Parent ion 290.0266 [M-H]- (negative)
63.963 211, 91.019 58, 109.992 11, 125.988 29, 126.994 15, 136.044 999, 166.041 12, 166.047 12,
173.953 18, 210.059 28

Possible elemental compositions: C12H9F4NOS (-0.8 ppm), C11H14ClNO4S (+2.3 ppm), C7H7F2N7O2S (-3.9 ppm), C9H10FN3O5S (+4.7 ppm); 55 CHNOPSFCl formulas within 10 ppm. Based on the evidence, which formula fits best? C11H14ClNO4S. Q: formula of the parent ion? C11H13ClNO4S-. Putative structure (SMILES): CC(C)(C)NS(=O)(=O)c1cc(C(=O)O)ccc1Cl. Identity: 3-(tert-butylsulfamoyl)-4-chlorobenzoic acid. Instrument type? Bruker timsTOF Pro 2. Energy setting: 40 eV. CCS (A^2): 164.4.
